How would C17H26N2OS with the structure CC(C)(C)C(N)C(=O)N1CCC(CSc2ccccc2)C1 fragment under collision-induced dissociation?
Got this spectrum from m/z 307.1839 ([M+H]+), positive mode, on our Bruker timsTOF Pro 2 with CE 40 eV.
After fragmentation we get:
Mz=84.0815 int=22 id=C5H10N+; Mz=86.0970 int=45 id=C5H12N+; Mz=123.0271 int=4 id=C7H7S+; Mz=135.0276 int=6 id=C8H7S+; Mz=149.0429 int=3 id=C9H9S+; Mz=177.0743 int=14 id=C11H13S+; Mz=194.1008 int=100 id=C11H16NS+
CCS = 168.3
